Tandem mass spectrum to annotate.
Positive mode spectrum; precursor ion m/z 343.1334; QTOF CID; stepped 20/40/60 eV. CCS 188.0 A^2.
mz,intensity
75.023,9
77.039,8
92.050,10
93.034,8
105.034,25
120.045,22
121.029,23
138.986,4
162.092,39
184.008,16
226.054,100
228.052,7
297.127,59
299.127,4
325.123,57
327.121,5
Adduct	[M+H]+
Formula	C15H22N2O5S
Smiles	CC(C)NS(=O)(=O)c1ccc(C(=O)NCC(C)(C)C(=O)O)cc1
